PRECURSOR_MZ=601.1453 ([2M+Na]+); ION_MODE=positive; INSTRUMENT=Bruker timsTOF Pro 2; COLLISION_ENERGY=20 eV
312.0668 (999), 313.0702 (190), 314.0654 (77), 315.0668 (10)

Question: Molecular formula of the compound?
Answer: C15H15NO3S
Question: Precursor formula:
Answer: C30H30N2NaO6S2+
